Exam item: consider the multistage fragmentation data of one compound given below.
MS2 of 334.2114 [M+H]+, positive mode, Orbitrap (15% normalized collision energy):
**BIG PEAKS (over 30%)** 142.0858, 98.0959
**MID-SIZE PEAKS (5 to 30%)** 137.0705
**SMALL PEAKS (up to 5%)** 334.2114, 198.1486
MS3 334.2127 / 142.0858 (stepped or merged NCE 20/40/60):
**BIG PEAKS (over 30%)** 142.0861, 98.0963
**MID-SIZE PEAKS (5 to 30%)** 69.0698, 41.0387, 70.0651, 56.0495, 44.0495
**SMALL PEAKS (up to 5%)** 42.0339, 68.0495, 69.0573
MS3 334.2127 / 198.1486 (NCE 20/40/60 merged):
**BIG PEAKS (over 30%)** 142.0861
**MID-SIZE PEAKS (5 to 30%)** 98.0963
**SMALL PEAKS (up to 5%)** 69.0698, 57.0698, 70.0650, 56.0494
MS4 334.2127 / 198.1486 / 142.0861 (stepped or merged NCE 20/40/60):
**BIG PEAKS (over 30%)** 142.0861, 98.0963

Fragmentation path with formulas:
C18H28N3O3+, minus C11H16N2O gives C7H12NO2+
C18H28N3O3+, minus C7H8N2O gives C11H20NO2+, minus C4H8 gives C7H12NO2+
Formula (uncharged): C18H27N3O3
Enter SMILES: CC(C)(C)OC(=O)N1CCC(COc2cc3c(nn2)CCC3)CC1
State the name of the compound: tert-butyl 4-({5H,6H,7H-cyclopenta[c]pyridazin-3-yloxy}methyl)piperidine-1-carboxylate
